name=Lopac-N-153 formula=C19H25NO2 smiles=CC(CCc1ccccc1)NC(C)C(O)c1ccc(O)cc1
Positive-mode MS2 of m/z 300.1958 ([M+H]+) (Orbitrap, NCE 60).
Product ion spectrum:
High (30-100%): 91.054 [C7H7+], 105.070 [C8H9+] | Mid (5-30%): 56.049 [C3H6N+], 79.054 [C6H7+], 133.065 [C9H9O+], 150.092 [C9H12NO+] | Low (0-5%): 107.049 [C7H7O+], 135.068 [C8H9NO+]
